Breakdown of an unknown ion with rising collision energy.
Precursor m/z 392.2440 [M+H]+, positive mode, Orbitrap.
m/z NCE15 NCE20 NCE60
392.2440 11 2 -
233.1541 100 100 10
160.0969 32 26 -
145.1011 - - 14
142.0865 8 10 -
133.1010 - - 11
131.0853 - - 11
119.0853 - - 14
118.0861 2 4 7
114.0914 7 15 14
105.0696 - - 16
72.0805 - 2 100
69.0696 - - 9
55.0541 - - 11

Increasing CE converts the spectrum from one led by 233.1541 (C15H21O2+) to one led by 72.0805 (C4H10N+).
Q: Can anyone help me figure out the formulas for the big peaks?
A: 233.1541 C15H21O2+, 160.0969 C7H14NO3+, 145.1011 C11H13+, 133.1010 C10H13+, 131.0853 C10H11+, 119.0853 C9H11+, 114.0914 C6H12NO+, 105.0696 C8H9+
Q: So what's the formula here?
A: C22H33NO5
Q: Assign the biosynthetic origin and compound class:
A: Terpenoids / Sesquiterpenoids / Drimane sesquiterpenoids
Q: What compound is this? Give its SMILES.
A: C(C)(=O)NC(C(=O)OC1CCC(C)(C)C2CCC3=C(COC3=O)C12C)C(C)C
Q: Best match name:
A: Purpuride
Q: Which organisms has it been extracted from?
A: Penicillium purpurogenum
